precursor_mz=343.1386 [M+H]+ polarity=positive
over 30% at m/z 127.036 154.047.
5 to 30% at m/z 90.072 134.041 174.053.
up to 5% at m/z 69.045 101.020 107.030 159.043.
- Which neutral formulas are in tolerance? C15H17F3N4O2 (+2.8 ppm), C15H26ClF2O2P (-4.0 ppm), C8H14F4N10O (+7.3 ppm); 67 CHNOPSFCl formulas within 10 ppm
- State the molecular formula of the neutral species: C15H17F3N4O2
- Write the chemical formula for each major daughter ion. 174.053 C8H7F3N+, 127.036 C7H5F2+, 69.045 C3H5N2+
- Structure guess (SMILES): CCN(CC(=O)Nc1ccccc1C(F)(F)F)Cc1nc(C)no1
- Instrument: Bruker timsTOF Pro 2
- Collision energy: 60 eV
- CCS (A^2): 176.4
